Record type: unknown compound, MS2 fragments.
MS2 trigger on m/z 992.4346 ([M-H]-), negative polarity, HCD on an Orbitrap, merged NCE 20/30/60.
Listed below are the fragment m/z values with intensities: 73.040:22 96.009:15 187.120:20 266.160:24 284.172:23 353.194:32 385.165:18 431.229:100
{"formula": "C43H67N11O12S2", "smiles": "CCOc1ccc(CC2NC(=O)CCSSCC(C(=O)N3CCCC3C(=O)NC(CCCN)C(=O)NCC(N)=O)NC(=O)C(CC(N)=O)NC(=O)C(C(C)O)NC(=O)C(C(C)CC)NC2=O)cc1", "name": "Atosiban", "reported_from": "Taiwanofungus camphoratus"}
